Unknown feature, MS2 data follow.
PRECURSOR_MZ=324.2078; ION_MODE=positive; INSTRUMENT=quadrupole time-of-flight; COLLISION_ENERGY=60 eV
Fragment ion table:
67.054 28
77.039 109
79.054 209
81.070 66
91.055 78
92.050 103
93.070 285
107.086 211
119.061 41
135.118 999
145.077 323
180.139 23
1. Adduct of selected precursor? [M+H]+
2. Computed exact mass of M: 323.1998
3. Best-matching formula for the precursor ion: C20H26N3O+
4. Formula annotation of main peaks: 145.077 C9H9N2+; 135.118 C10H15+; 119.061 C7H7N2+; 107.086 C8H11+; 93.070 C7H9+; 81.070 C6H9+; 79.054 C6H7+; 77.039 C6H5+
5. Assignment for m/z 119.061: C7H7N2+
6. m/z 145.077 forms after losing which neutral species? C11H17NO
7. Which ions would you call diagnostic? 77.039 = phenyl
8. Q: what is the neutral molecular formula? C20H25N3O
9. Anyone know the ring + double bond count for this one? 10
10. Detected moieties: amide, benzene ring, imidazole
11. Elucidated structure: CC(NC(=O)C12CC3CC(CC(C3)C1)C2)c1nc2ccccc2[nH]1
